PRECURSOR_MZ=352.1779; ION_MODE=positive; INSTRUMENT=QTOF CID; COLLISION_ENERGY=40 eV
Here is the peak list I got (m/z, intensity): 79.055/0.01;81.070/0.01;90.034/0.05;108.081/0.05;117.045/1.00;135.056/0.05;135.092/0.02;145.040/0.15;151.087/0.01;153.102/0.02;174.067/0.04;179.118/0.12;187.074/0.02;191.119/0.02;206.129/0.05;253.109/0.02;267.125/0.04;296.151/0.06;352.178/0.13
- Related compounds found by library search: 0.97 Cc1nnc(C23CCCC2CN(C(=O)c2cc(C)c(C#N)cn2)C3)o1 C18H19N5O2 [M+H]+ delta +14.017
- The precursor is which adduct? [M+H]+
- Formula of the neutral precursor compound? C19H21N5O2
- Functional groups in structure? amide; nitrile; pyridine; pyrrolidine
- Please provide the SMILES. CCc1nnc(C23CCCC2CN(C(=O)c2ccc(C#N)c(C)n2)C3)o1
